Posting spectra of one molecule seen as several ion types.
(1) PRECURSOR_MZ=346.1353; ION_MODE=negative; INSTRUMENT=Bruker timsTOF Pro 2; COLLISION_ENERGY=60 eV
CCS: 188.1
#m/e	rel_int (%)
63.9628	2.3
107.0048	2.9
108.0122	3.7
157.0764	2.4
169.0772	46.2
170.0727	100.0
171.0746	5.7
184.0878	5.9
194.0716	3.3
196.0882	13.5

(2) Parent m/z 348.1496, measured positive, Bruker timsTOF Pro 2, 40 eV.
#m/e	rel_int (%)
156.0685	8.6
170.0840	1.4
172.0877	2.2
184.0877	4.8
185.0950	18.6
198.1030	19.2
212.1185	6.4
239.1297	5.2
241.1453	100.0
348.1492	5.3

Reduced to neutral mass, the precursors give 347.1426 from 346.1353 as [M-H]-, 347.1423 from 348.1496 as [M+H]+.
formula	C16H21N5O2S
fragments	from the [M-H]- precursor, 196.0882 C12H10N3-, 184.0878 C11H10N3-, 170.0727 C10H8N3-, 169.0772 C11H9N2-, 108.0122 C2H6NO2S-
smiles	CCNS(=O)(=O)N1CCN(c2ccnc(-c3ccccc3)n2)CC1
